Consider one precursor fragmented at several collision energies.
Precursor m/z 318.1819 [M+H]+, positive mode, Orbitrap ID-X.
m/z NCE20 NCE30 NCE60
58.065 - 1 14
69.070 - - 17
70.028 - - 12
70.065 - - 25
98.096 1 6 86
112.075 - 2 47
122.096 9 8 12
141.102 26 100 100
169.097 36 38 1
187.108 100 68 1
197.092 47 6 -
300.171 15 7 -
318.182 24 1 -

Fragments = 300.171 C17H22N3O2+; 197.092 C9H13N2O3+; 169.097 C8H13N2O2+; 141.102 C7H13N2O+; 122.096 C8H12N+; 112.075 C6H10NO+; 98.096 C6H12N+; 70.065 C4H8N+
Formula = C17H23N3O3
Smiles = CCC1(CC)NC(=O)N(CC(=O)Nc2cc(C)cc(C)c2)C1=O
